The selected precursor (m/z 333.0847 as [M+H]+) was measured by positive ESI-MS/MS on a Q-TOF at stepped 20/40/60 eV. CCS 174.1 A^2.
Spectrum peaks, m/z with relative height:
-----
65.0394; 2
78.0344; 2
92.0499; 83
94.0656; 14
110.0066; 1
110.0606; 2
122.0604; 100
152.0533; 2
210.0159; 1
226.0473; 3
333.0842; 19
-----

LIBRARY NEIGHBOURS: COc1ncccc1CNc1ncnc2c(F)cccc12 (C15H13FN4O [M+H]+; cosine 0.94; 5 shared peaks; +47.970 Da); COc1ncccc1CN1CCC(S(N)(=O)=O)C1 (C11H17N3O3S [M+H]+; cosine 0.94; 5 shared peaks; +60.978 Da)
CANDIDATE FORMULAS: C7H9F5N8O2 (+1.7 ppm), C15H16N4OS2 (+2.6 ppm), C17H17ClN2OS (+7.3 ppm), C13H26Cl2OS2 (-8.4 ppm), C16H19Cl2FO2 (+8.5 ppm); 94 CHNOPSFCl formulas within 10 ppm
FORMULA: C15H16N4OS2
FRAGMENTS: 122.0604 C7H8NO+; 94.0656 C6H8N+; 92.0499 C6H6N+
NAME: 3-({[4-ethyl-5-(thiophen-2-yl)-4H-1,2,4-triazol-3-yl]sulfanyl}methyl)-2-methoxypyridine
SMILES: CCn1c(SCc2cccnc2OC)nnc1-c1cccs1
